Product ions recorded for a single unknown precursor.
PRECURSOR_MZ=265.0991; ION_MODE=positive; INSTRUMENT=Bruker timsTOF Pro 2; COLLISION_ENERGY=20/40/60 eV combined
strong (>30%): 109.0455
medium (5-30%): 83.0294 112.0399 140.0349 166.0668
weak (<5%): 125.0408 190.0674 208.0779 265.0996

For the [M+H]+ case the neutral comes to 265.0991 - 1.0073 = 264.0918 Da.
Taking C13H13FN2O3 from the 26 candidates at 10 ppm (+3.0 ppm error, RDBE 8).
Peak-by-peak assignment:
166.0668 C9H9FNO+, loss of C4H5NO2
140.0349 C6H6NO3+, loss of C7H8FN
112.0399 C5H6NO2+, loss of C8H8FNO
109.0455 C7H6F+, loss of C6H8N2O3; fluorobenzyl
Annotated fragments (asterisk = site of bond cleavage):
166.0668 *CC(=O)NCc1ccccc1F
140.0349 *C(=O)COc1cc(C)on1
112.0399 *COc1cc(C)on1
109.0455 *Cc1ccccc1F
Identified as c1(F)ccccc1CNC(=O)COc1cc(C)on1 (molecular formula C13H13FN2O3).
